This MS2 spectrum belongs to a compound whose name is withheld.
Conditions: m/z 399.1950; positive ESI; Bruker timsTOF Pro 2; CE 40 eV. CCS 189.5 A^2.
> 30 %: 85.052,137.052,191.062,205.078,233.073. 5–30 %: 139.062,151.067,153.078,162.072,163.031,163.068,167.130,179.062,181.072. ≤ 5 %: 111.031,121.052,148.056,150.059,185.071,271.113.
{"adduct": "[M+H]+", "neutral_mass": "398.1867", "precursor_ion": "C20H24FN6O2+", "fragments": "233.073 C12H10FN2O2+, 205.078 C11H10FN2O+, 191.062 C10H8FN2O+, 137.052 C7H6FN2+, 85.052 C2H5N4+", "formula": "C20H23FN6O2", "rdbe": "12", "groups": "amide, benzene ring, aryl fluoride", "smiles": "O=C(CCCc1nc(-c2ccc(F)cc2)no1)Nc1ncn(C2CCCCC2)n1"}
